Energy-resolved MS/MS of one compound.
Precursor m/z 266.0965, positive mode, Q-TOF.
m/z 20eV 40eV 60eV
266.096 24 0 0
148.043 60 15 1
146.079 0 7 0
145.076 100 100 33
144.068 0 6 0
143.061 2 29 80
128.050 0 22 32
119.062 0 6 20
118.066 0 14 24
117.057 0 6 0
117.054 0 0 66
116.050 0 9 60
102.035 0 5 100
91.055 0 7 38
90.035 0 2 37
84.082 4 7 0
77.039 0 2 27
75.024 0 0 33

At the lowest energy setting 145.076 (C9H9N2+) is the base peak; at the highest, 102.035 (C7H4N+) is.
{"adduct": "[M+H]+", "formula": "C12H15N3O2S", "smiles": "c1cc(NCCN2CCCS2(=O)=O)ccc1C#N"}
